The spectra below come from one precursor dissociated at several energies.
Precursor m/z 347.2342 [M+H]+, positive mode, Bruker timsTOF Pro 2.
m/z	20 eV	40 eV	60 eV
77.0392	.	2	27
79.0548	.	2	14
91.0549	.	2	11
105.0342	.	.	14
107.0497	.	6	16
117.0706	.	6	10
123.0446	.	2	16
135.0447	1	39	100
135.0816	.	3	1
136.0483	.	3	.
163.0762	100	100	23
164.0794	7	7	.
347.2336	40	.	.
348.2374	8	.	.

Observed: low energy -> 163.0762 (C10H11O2+) base peak; high energy -> 135.0447 (C8H7O2+) base peak.
For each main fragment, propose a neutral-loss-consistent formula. 163.0762 C10H11O2+, 135.0447 C8H7O2+, 123.0446 C7H7O2+, 107.0497 C7H7O+, 105.0342 C7H5O+, 91.0549 C7H7+, 79.0548 C6H7+, 77.0392 C6H5+. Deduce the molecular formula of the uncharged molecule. C20H30N2O3. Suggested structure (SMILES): CC(C)C(=O)N1CCC(NCc2cccc3c2OCCCO3)C(C)C1.
